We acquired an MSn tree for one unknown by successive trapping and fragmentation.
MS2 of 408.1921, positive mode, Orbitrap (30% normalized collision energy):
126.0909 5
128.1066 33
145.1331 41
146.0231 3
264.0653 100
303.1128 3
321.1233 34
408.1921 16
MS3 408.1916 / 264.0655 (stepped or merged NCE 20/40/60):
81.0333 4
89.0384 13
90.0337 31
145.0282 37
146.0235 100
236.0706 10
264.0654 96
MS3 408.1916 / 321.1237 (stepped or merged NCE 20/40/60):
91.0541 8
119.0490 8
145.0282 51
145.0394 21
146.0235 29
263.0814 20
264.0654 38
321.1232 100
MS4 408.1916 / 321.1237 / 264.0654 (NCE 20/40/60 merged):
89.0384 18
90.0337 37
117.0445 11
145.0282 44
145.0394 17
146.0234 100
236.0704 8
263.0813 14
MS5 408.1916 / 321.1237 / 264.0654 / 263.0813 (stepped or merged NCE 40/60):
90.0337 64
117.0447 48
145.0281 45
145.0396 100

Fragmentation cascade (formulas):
C23H26N3O4+, minus C7H16N2O gives C16H10NO3+
C23H26N3O4+, minus C4H9NO gives C19H17N2O3+, minus C3H7N gives C16H10NO3+
Q: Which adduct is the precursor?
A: [M+H]+
Q: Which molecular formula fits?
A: C23H25N3O4
Q: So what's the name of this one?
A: N-(2-{[3-(morpholin-4-yl)propyl]carbamoyl}phenyl)-1-benzofuran-2-carboxamide
Q: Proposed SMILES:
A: c1(C(=O)Nc2ccccc2C(=O)NCCCN2CCOCC2)cc2ccccc2o1
